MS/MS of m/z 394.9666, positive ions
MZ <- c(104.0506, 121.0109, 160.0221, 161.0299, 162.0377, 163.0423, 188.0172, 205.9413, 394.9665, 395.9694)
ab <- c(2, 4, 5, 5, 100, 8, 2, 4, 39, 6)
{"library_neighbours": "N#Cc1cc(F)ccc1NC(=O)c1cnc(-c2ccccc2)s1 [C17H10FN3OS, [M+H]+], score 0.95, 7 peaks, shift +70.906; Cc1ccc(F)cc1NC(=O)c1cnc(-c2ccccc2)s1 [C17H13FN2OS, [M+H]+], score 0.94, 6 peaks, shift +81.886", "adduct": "[M+H]+", "formula": "C16H9BrF2N2OS", "smiles": "c1ccc(-c2ncc(C(=O)Nc3c(F)cc(Br)cc3F)s2)cc1", "name": "N-(4-bromo-2,6-difluorophenyl)-2-phenyl-1,3-thiazole-5-carboxamide", "instrument": "Bruker timsTOF Pro 2", "collision_energy": "40 eV", "ccs": "181.2"}
